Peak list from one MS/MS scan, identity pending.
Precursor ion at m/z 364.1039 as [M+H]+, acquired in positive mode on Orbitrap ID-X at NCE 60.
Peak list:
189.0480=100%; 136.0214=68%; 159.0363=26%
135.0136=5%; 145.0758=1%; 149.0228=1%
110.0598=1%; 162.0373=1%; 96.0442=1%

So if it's [M+H]+, the molecule itself is 364.1039 - 1.0073 = 363.0966 Da.
Entry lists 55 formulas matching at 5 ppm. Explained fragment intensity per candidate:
C16H15F2N5OS +0.2 ppm, 100%
C10H17N7O6S +1.4 ppm, 100%
C18H19ClFN3S -1.7 ppm, 86%
C13H16F3N5O2S -2.9 ppm, 100%
C19H14FN5S +3.4 ppm, 86%
Coverage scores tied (C16H15F2N5OS, C10H17N7O6S); formula set to C16H15F2N5OS (+0.2 ppm, RDBE 11).
Product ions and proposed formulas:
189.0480 C10H9N2S+, loss of C6H7F2N3O
159.0363 C6H5F2N2O+, loss of C10H11N3S
These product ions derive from Cn1ncc(C(=O)NCCc2nc(-c3ccccn3)cs2)c1C(F)F, molecular formula C16H15F2N5OS.
